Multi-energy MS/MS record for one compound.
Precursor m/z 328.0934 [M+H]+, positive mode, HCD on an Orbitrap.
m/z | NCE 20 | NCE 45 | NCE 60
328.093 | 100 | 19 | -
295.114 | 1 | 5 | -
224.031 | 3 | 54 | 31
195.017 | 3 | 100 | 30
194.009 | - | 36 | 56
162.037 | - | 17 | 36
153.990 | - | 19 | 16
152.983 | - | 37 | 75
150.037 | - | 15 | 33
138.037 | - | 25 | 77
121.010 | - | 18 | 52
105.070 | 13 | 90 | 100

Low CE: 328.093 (C17H18N3S2+) most intense. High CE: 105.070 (C8H9+) most intense.
fragments	224.031 C9H10N3S2+; 121.010 C7H5S+; 105.070 C8H9+
formula	C17H17N3S2
smiles	Cc1nc(C)c(-c2ccc(SCc3ccccc3C)nn2)s1
